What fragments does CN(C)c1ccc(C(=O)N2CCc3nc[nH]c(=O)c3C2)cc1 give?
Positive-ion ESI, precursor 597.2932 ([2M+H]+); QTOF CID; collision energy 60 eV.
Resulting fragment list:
Product m/z;RA (%)
120.082;2
122.099;3
148.077;100
149.085;3
151.050;6
151.054;2
178.062;70
179.059;4
